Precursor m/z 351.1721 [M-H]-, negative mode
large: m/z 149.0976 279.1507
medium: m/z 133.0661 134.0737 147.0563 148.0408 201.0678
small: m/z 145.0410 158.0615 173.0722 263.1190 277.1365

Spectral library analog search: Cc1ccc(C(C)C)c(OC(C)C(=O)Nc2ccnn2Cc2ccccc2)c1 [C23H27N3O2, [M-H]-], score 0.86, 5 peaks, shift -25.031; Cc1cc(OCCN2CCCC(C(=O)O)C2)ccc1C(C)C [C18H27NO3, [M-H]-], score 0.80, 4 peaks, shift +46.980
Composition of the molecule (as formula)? C21H24N2O3
Product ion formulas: 279.1507 C18H19N2O-, 201.0678 C11H9N2O2-, 149.0976 C10H13O-
Which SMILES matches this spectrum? N(C(=O)C(C)Oc1cccc(C(C)(C)C)c1)c1cccc2c1CNC2=O
What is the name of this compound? 2-(3-tert-butylphenoxy)-N-(1-oxo-2,3-dihydro-1H-isoindol-4-yl)propanamide
Instrument: Bruker timsTOF Pro 2
Which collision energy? 40 eV
Collision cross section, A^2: 190.0
